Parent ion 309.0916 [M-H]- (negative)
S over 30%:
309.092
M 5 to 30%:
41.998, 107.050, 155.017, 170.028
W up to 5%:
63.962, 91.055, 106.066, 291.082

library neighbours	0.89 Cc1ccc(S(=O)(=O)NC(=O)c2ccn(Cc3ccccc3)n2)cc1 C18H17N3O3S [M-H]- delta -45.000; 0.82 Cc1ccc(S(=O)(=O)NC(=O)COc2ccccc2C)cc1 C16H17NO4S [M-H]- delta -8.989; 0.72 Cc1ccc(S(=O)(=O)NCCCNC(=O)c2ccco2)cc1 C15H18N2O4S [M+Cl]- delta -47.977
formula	C14H18N2O4S
smiles	Cc1ccccc1S(=O)(=O)NC(=O)C1CCN(C)C(=O)C1
instrument	Orbitrap ID-X
collision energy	stepped or merged NCE 20/45/60
